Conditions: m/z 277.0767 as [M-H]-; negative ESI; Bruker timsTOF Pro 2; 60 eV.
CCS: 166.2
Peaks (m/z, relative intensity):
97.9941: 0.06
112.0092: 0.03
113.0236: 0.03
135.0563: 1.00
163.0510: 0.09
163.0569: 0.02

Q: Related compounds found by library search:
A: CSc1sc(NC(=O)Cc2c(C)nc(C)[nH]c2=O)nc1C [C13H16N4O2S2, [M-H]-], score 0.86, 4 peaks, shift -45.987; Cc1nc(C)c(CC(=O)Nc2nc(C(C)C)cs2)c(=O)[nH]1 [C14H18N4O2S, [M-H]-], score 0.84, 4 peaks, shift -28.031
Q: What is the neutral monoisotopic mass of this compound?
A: 278.0837
Q: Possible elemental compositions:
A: C12H14N4O2S (+0.8 ppm), C9H18ClF3N2S (+3.0 ppm), C7H15ClN8S (+3.9 ppm), C10H13F3N4S (+9.6 ppm); 37 CHNOPSFCl formulas within 10 ppm
Q: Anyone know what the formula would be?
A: C12H14N4O2S
Q: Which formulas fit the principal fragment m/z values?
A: 163.0510 C8H7N2O2-, 135.0563 C7H7N2O-, 97.9941 C3H2N2S-
Q: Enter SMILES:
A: Cc1csc(NC(=O)Cc2c(C)nc(C)[nH]c2=O)n1
